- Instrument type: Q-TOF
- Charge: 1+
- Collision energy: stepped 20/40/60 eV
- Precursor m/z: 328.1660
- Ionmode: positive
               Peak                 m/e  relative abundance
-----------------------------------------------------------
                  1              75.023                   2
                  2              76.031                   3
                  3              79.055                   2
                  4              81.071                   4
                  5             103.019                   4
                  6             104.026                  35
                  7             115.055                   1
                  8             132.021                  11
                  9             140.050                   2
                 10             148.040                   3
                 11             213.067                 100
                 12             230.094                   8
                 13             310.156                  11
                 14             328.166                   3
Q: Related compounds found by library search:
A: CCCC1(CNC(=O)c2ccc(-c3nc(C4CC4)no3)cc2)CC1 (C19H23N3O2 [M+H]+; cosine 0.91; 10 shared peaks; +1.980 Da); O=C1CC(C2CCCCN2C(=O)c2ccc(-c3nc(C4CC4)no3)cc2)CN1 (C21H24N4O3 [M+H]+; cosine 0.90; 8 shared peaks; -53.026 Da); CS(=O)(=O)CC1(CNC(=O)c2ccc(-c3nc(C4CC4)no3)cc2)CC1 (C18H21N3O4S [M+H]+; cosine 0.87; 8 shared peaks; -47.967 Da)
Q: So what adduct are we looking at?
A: [M+H]+
Q: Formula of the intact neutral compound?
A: C18H21N3O3
Q: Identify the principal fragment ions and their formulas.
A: 310.156 C18H20N3O2+, 230.094 C12H12N3O2+, 213.067 C12H9N2O2+, 103.019 C7H3O+, 81.071 C6H9+
Q: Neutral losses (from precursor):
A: H2O (water) to 310.156
Q: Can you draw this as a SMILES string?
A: O=C(NCC1(CO)CCC1)c1ccc(-c2nc(C3CC3)no2)cc1
Q: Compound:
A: 4-(3-cyclopropyl-1,2,4-oxadiazol-5-yl)-N-{[1-(hydroxymethyl)cyclobutyl]methyl}benzamide
